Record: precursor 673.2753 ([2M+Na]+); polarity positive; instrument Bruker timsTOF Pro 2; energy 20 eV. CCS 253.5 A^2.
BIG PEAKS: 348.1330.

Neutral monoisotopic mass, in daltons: 325.1426. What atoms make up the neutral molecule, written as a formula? C18H19N3O3. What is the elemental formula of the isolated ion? C36H38N6NaO6+.
